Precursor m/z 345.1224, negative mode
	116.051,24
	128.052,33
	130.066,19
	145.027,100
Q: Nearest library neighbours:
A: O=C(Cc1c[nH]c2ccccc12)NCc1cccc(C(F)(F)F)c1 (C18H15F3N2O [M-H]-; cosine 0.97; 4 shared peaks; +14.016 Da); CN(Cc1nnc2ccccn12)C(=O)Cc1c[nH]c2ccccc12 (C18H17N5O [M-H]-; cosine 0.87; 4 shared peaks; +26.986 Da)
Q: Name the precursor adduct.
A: [M-H]-
Q: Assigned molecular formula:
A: C19H17F3N2O
Q: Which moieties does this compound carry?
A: amide, benzene ring, indole, trifluoromethyl
Q: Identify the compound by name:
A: 2-(1H-indol-3-yl)-N-[(1S)-1-[4-(trifluoromethyl)phenyl]ethyl]acetamide
Q: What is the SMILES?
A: CC(NC(=O)Cc1c[nH]c2ccccc12)c1ccc(C(F)(F)F)cc1
Q: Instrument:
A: Bruker timsTOF Pro 2
Q: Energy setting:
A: 60 eV
Q: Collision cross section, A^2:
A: 178.6
